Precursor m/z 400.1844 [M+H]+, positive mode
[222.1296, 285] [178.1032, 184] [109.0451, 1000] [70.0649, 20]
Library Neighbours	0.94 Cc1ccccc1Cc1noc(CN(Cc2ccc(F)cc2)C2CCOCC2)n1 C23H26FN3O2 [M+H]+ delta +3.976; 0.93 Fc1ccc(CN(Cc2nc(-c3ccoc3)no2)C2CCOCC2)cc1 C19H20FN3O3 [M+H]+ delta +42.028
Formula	C22H23F2N3O2
Diagnostic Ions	109.0451 = fluorobenzyl
Smiles	Fc1ccc(CN(Cc2nc(Cc3cccc(F)c3)no2)C2CCOCC2)cc1
Instrument	Bruker timsTOF Pro 2
Collision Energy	40 eV
Ccs	191.0
